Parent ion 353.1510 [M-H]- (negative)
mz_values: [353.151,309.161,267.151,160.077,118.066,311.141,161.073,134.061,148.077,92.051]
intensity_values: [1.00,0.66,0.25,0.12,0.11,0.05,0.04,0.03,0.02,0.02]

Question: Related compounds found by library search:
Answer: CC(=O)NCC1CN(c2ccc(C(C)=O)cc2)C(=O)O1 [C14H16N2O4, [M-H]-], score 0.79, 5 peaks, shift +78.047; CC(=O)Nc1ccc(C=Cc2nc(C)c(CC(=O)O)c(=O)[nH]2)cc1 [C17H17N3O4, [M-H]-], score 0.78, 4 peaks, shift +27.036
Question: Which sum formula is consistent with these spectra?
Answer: C20H22N2O4
Question: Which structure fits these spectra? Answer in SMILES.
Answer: CC(=O)Nc1cccc(C(C)NC(=O)CCc2ccc(C(=O)O)cc2)c1
Question: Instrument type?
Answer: Bruker timsTOF Pro 2
Question: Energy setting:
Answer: stepped 20/40/60 eV
Question: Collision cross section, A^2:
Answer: 182.5
